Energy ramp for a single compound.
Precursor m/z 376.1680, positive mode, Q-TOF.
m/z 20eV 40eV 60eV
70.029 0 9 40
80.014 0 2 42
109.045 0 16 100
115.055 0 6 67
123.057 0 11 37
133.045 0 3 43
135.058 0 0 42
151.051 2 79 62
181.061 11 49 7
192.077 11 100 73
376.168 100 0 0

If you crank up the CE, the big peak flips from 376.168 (C19H23FN3O4+) to 109.045 (C7H6F+).
{"adduct": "[M+H]+", "fragments": "151.051 C7H7N2O2+; 133.045 C9H6F+; 115.055 C9H7+; 109.045 C7H6F+; 70.029 C3H4NO+", "formula": "C19H22FN3O4", "smiles": "COCCn1nc(C(=O)N2CCOC(c3cccc(F)c3)C2C)ccc1=O", "name": "rac-6-[(2R,3R)-2-(3-fluorophenyl)-3-methylmorpholine-4-carbonyl]-2-(2-methoxyethyl)-2,3-dihydropyridazin-3-one"}
